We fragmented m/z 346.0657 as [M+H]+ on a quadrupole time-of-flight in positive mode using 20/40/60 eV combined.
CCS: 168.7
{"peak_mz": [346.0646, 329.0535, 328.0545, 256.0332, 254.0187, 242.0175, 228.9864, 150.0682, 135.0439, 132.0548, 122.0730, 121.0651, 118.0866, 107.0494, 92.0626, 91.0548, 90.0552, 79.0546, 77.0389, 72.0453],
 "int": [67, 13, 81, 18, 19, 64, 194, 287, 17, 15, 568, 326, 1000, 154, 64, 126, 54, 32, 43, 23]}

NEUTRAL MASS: 345.0576
PRECURSOR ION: C14H21BrNO4+
FRAGMENTS: 228.9864 C9H10BrO2+; 150.0682 C9H10O2+; 122.0730 C8H10O+; 121.0651 C8H9O+; 118.0866 C5H12NO2+
DIAGNOSTIC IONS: 91.0548 = benzyl/tropylium; 77.0389 = phenyl
FORMULA: C14H20BrNO4
RDBE: 5
GROUPS: amide, alcohol, methoxy, benzene ring, aryl bromide
SMILES: c1cc(OC)cc(C(CO)N(C)C(=O)COCC)c1Br
NAME: N-[1-(2-bromo-5-methoxyphenyl)-2-hydroxyethyl]-2-ethoxy-N-methylacetamide
